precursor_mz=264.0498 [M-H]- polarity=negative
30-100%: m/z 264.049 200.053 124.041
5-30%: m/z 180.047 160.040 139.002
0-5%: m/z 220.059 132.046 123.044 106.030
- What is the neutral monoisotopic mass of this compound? 265.0562
- Molecular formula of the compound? C10H10F3NO4
- Elemental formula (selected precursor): C10H9F3NO4-
- Assign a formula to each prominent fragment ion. 200.053 C9H8F2NO2-, 180.047 C9H7FNO2-, 160.040 C9H6NO2-, 139.002 C4H2F3O2-, 124.041 C6H6NO2-
- Translate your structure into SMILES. FC(F)(F)C(CC(=O)O)NC(=O)c1ccc(C)o1
- Which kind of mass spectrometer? Bruker timsTOF Pro 2
- Which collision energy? 20 eV
- Collision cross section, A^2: 154.7
